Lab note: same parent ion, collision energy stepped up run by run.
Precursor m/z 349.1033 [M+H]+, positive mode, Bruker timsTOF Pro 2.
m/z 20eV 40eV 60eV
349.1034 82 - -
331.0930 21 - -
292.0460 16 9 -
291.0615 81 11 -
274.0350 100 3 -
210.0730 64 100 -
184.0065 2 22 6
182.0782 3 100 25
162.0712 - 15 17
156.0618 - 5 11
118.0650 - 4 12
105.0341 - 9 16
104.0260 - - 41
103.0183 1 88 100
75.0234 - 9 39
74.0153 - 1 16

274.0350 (C11H10F2NO3S+) is most intense at low collision energy but is overtaken by 103.0183 (C7H3O+) at high collision energy.
MolecularFormula: C14H18F2N2O4S
Give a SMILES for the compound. CC(CO)NS(=O)(=O)c1ccc(C(=O)N2CC(F)C(F)C2)cc1
Give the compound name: 4-[(3R,4S)-3,4-difluoropyrrolidine-1-carbonyl]-N-(1-hydroxypropan-2-yl)benzene-1-sulfonamide
